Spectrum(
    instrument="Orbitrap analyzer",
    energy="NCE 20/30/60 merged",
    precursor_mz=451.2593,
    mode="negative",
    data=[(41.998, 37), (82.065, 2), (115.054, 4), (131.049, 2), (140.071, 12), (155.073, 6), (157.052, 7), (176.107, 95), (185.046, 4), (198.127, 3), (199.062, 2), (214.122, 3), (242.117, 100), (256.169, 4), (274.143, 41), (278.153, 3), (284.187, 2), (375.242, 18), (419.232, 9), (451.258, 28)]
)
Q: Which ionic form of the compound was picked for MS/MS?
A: [M-H]-
Q: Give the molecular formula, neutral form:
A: C27H36N2O4
Q: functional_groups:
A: ester; amide; methoxy; benzene ring
Q: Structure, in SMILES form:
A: COC(=O)C(CC(C)C)NC(=O)C(Cc1ccccc1)NC(=O)c1ccc(C(C)(C)C)cc1
